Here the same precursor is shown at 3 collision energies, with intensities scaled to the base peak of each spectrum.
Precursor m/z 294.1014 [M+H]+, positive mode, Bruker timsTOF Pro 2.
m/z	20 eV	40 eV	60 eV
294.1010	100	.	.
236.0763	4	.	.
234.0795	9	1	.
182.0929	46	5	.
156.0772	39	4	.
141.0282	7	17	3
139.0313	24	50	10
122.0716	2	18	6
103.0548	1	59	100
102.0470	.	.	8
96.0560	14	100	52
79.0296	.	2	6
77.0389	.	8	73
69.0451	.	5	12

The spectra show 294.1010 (C14H17ClN3O2+) as the strongest signal at low energy, with 103.0548 (C8H7+) taking its place at high energy.
Major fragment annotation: 182.0929 C8H12N3O2+; 156.0772 C6H10N3O2+; 139.0313 C8H8Cl+; 122.0716 C6H8N3+; 103.0548 C8H7+; 96.0560 C4H6N3+; 77.0389 C6H5+; 69.0451 C3H5N2+
Elemental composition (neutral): C14H16ClN3O2
Proposed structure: c1(NC(C)c2ccccc2Cl)ccn(CC(=O)OC)n1
